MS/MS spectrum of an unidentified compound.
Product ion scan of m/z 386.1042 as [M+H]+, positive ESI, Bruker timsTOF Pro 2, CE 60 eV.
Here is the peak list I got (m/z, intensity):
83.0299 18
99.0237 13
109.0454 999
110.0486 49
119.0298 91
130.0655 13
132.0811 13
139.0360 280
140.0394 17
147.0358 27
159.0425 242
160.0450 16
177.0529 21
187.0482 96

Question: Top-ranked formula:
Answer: C18H18F3NO3S
Question: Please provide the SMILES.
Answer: O=S(=O)(c1ccc(CC(F)(F)F)cc1)N1CCOCC1c1ccccc1
Question: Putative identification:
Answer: 3-phenyl-4-[4-(2,2,2-trifluoroethyl)benzenesulfonyl]morpholine
